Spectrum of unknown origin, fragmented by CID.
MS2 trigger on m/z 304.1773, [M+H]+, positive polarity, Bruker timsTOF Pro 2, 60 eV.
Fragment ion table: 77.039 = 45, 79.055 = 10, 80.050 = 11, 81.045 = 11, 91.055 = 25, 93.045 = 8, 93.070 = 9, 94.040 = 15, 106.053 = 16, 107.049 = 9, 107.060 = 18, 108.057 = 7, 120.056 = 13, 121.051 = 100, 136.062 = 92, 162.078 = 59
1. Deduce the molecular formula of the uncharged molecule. C15H21N5O2
2. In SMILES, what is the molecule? CCOC1CC(Nc2ccc3nncn3n2)C12CCOCC2
